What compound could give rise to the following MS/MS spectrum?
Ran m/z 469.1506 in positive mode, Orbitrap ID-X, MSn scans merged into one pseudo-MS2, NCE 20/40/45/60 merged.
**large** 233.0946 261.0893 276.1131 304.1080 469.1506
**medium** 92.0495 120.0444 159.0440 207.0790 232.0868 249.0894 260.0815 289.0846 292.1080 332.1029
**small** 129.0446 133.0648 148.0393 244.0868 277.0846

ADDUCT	[M+H]+
FORMULA	C26H20N4O5
GROUPS	amide; methoxy; benzene ring; imidazole; pyrimidine
SMILES	COc1ccc(-c2cc(=O)n3c4ccccc4n(CC(=O)Nc4ccc5c(c4)OCO5)c3n2)cc1
